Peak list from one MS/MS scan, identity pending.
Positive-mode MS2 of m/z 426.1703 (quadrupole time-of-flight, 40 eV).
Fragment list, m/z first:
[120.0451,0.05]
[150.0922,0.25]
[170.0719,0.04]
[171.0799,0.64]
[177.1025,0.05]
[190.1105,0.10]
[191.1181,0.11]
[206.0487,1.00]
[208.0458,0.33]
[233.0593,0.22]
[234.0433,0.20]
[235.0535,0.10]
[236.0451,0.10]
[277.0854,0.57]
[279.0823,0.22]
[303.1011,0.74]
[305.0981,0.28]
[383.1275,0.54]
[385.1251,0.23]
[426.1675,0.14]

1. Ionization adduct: [M+H]+
2. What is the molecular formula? C22H24ClN5O2
3. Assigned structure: COc1ccccc1N1CCN(C(=O)c2nc(-n3nc(C)cc3C)ccc2Cl)CC1
